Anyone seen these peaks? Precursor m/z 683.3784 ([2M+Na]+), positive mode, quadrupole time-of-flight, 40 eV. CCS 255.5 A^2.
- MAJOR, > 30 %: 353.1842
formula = C19H26N2O3
fragments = 353.1842 C19H26N2NaO3+
